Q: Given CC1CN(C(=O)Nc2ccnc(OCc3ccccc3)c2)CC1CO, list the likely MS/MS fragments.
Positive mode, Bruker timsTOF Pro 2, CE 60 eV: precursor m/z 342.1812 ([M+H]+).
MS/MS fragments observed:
(91.055) 100 [C7H7+], (119.025) 2 [C6H3N2O+], (121.041) 10 [C6H5N2O+], (149.035) 15 [C7H5N2O2+]
